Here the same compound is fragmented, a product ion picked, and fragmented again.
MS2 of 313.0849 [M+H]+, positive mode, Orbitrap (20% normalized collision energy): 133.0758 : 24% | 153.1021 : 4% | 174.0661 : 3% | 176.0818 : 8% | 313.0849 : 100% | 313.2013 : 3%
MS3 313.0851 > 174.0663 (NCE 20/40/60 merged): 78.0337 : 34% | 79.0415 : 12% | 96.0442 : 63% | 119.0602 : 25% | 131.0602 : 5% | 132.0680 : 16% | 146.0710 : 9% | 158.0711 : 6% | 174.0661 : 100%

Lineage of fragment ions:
C16H14ClN4O+ -(C7H6ClN)-> C9H8N3O+
Suggest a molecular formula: C16H13ClN4O. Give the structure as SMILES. Cc1nc2ccccn2c1C(=O)NN=Cc1ccccc1Cl.
